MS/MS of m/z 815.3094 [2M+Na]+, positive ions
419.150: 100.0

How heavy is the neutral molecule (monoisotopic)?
396.1598
Formula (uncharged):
C21H21FN4O3
Instrument:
Bruker timsTOF Pro 2
Which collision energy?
40 eV
CCS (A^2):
290.9
